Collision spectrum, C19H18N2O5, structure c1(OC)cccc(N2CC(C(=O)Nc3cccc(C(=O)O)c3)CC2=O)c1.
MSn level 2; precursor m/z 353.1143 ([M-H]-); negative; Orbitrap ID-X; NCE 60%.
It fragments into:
- ABUNDANT (> 30 %): 146.060
- LESS ABUNDANT (5–30 %): 92.050,98.024,174.055
- LOW ABUNDANCE (≤ 5 %): 41.998,128.050,131.050,144.045,157.029,176.071,218.045
